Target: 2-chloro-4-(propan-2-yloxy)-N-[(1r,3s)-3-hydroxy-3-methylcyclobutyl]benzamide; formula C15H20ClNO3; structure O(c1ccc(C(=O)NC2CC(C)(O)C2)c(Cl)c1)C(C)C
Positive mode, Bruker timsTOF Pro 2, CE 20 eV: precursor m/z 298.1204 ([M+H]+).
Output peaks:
#mass/charge	relative abundance
154.990	43.8
197.037	100.0
214.063	2.1
280.110	18.1
Ion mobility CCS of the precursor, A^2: 172.4
